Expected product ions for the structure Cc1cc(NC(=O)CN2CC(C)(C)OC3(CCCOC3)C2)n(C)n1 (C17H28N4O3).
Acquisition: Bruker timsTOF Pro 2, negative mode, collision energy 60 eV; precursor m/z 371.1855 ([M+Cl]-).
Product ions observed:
LOW ABUNDANCE [≤ 5 %]: 179.093 [C8H11N4O-],151.075
LESS ABUNDANT [5–30 %]: 108.057 [C5H6N3-],235.158,335.207 [C17H27N4O3-]
ABUNDANT [> 30 %]: 110.072 [C5H8N3-],95.049 [C6H7O-],150.067 [C7H8N3O-]
